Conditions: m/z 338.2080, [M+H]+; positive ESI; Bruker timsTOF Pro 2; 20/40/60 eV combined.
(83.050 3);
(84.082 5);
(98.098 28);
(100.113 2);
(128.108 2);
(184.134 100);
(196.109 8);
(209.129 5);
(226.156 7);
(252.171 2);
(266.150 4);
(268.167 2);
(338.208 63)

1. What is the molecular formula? C17H27N3O4
2. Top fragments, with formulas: 266.150 C13H20N3O3+; 226.156 C11H20N3O2+; 209.129 C11H17N2O2+; 196.109 C9H14N3O2+; 184.134 C10H18NO2+; 98.098 C6H12N+; 84.082 C5H10N+; 83.050 C5H7O+
3. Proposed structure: CC1(C)CN(Cc2noc(C3CCOCC3)n2)CC2(CCOC2)O1
